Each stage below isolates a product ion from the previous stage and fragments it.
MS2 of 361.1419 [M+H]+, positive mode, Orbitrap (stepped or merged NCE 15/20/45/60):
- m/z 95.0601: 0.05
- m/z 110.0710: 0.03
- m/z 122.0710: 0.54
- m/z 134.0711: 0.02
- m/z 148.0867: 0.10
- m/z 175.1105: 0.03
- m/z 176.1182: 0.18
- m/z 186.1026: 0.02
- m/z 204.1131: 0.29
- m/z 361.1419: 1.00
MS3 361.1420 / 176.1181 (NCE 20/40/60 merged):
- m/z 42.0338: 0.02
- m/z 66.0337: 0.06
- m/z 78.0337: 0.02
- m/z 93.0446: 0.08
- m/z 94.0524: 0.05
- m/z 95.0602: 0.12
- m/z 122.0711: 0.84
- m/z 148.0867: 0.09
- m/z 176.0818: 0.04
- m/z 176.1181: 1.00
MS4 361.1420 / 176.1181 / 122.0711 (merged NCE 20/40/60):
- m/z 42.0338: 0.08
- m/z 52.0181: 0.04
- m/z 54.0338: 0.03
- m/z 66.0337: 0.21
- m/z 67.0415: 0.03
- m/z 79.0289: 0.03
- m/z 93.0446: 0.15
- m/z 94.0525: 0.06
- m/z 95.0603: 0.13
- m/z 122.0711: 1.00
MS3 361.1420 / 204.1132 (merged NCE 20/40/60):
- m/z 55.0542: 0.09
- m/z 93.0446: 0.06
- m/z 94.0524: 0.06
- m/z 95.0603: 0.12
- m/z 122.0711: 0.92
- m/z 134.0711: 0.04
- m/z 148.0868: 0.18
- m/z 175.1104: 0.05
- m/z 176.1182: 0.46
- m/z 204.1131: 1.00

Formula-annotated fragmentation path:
C18H22ClN4O2+, minus C8H8ClNO2 gives C10H14N3+, minus C4H6 gives C6H8N3+
C18H22ClN4O2+, minus C7H8ClNO gives C11H14N3O+
1. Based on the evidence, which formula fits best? C18H21ClN4O2
2. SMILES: COc1ccc(Cl)cc1NC(=O)C1CCN(c2ccc(C)nn2)CC1
